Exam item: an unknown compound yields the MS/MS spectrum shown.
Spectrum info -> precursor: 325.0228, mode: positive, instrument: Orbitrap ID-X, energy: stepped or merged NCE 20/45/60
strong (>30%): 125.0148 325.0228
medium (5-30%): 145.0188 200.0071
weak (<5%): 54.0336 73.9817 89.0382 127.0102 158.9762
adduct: [M+H]+
formula: C14H13ClN2OS2
smiles: Cn1c(SCc2ccccc2Cl)nc2c(c1=O)SCC2
